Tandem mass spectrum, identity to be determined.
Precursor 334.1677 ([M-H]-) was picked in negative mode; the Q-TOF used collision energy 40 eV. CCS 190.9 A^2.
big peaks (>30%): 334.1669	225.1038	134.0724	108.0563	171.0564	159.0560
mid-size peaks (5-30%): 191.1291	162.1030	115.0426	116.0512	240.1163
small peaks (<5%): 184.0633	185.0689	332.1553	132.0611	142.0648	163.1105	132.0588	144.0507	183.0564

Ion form [M-H]-; neutral M computed as 334.1677 + 1.0073 = 335.1750.
29 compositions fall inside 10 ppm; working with C19H21N5O (+1.1 ppm; RDBE 12).
Fragment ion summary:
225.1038 C14H13N2O-, loss of C5H7N3
171.0564 C10H7N2O-, loss of C9H13N3
162.1030 C9H12N3-, loss of C10H8N2O
159.0560 C9H7N2O-, loss of C10H13N3
134.0724 C7H8N3-, loss of C12H12N2O
115.0426 C8H5N-, loss of C11H15N4O
108.0563 C5H6N3-, loss of C14H14N2O
Fragments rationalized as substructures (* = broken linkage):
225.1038 *C1CCN(C(=O)c2ccc3cc[nH]c3c2)CC1
159.0560 *N(*)C(=O)c1ccc2cc[nH]c2c1
115.0426 *c1ccc2cc[nH]c2c1
108.0563 *Nc1ccc(C)nn1
Annotated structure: N-[1-(1H-indole-6-carbonyl)piperidin-4-yl]-6-methylpyridazin-3-amine (C19H21N5O), [nH]1ccc2ccc(C(=O)N3CCC(Nc4ccc(C)nn4)CC3)cc12
